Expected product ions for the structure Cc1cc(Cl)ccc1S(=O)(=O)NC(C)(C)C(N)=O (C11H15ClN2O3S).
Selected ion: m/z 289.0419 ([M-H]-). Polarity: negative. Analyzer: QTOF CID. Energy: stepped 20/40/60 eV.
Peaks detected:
77.966 31 NO2S-
78.974 23 HNO2S-
79.982 34 H2NO2S-
125.017 161 C7H6Cl-
140.027 103
188.978 150 C7H6ClO2S-
203.989 630 C7H7ClNO2S-
225.080 138
244.021 27 C10H11ClNO2S-
289.042 999 C11H14ClN2O3S-
CCS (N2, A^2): 160.2
